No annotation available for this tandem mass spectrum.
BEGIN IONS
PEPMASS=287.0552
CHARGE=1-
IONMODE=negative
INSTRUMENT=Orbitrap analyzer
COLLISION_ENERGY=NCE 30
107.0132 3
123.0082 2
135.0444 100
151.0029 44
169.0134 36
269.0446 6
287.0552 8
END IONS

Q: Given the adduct [M-H]-, what is the neutral mass? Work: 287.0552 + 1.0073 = 288.0625 Da.
25 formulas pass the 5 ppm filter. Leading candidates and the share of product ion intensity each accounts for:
C10H13ClN4O4 -0.2 ppm, 97%
C9H13N4O5P +0.4 ppm, 97%
C13H14F2O3S -2.4 ppm, 100%
C15H12O6 -3.2 ppm, 100%
Candidate C15H12O6 preferred (-3.2 ppm, RDBE 10); candidates such as C13H14F2O3S achieve the same coverage only with more heteroatom kinds.
Key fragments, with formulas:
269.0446 C15H9O5-, loss of water (H2O)
151.0029 C7H3O4-, loss of C8H8O2
135.0444 C8H7O2-, loss of C7H4O4
Biosynthetic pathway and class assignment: Shikimates and Phenylpropanoids; Flavonoids
Source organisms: Cacia confusa, Acacia confusa, among others
Identification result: Okanin (C15H12O6) with SMILES O=C(C=Cc1ccc(O)c(O)c1)c1ccc(O)c(O)c1O.
